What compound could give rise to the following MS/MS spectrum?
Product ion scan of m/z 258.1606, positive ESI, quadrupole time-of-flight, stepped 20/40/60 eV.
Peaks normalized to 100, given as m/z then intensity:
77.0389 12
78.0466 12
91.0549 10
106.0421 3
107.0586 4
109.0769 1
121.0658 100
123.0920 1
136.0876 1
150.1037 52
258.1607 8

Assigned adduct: [M+H]+. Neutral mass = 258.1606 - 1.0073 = 257.1533 Da.
Considering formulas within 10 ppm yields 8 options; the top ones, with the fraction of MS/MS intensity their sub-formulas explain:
C15H19N3O +2.0 ppm, 100%
C12H20FN3O2 -2.5 ppm, 100%
C13H24NO2P -4.4 ppm, 98%
Fragment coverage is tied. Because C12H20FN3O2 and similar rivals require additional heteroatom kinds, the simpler C15H19N3O is chosen (+2.0 ppm; RDBE 8).
Key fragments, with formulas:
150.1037 C8H12N3+, loss of C7H8O
121.0658 C8H9O+, loss of C7H11N3; methoxybenzyl
91.0549 C7H7+, loss of C8H13N3O; benzyl/tropylium
78.0466 C6H6+, loss of C9H14N3O
77.0389 C6H5+, loss of C9H15N3O; phenyl
Correct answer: Cc1cc(C)nc(N(C)Cc2ccc(OC)cc2)n1 with formula C15H19N3O
